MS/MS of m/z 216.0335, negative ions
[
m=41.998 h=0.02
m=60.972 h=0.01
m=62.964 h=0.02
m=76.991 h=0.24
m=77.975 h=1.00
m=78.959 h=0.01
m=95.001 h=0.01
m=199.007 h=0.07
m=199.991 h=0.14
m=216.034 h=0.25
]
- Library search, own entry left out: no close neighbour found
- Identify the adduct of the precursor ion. [M-H]-
- Candidate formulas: C8H11NO4S (-0.5 ppm), C7H9FN3O2P (-4.0 ppm), C5H9F2NO6 (+4.5 ppm), C8H9ClFN3O (-4.8 ppm); 8 CHNOPSFCl formulas within 5 ppm
- Candidate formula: C7H9FN3O2P
- Fragment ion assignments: 199.007 C7H5FN2O2P-, 76.991 H2N2OP-
- What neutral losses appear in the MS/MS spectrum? H3N (ammonia) to 199.007
- List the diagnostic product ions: 41.998 = cyanate
- What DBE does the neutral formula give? 5
- Assign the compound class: Benzenoids > Benzene and substituted derivatives > Benzoic acids and derivatives
- Library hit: Flurofamide
- Output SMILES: NP(N)(=O)NC(=O)c1ccc(F)cc1
- Instrument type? Orbitrap ID-X
- Energy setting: stepped or merged NCE 15/20/60
